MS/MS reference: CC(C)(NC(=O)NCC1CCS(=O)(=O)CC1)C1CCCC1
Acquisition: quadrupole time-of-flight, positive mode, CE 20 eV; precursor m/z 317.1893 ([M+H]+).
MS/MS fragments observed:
-----
317.1905|7 = C15H29N2O3S+
207.0800|20 = C7H15N2O3S+
190.0540|10 = C7H12NO3S+
166.0707|5
164.0746|100 = C6H14NO2S+
147.0479|16 = C6H11O2S+
111.1170|19 = C8H15+
69.0699|3 = C5H9+
-----
